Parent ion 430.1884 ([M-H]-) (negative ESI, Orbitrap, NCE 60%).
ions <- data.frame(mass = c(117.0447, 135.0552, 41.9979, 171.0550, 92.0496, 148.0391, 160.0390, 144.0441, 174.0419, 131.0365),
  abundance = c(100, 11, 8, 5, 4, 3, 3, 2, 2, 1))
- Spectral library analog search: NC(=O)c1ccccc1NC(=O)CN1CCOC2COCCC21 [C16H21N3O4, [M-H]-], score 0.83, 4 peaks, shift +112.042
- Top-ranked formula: C24H25N5O3
- Proposed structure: N#Cc1ccc(CN2CCC(NC(=O)CC3NC(=O)c4ccccc4NC3=O)CC2)cc1
